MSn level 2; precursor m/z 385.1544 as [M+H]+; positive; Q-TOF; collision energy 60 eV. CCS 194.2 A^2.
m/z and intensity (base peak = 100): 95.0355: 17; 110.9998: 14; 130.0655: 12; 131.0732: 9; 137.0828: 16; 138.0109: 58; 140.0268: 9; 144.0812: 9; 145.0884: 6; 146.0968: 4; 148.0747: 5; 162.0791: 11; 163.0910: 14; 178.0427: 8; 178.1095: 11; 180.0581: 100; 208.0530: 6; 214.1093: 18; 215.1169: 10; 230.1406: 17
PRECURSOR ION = C19H22ClN6O+
FORMULA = C19H21ClN6O
GROUPS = lactam, aniline nitrogen, benzene ring, pyrimidine, aryl chloride
SMILES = c1cccc(N2CCCC(Nc3cc(C(C)C)nc4ncnn34)C2=O)c1Cl
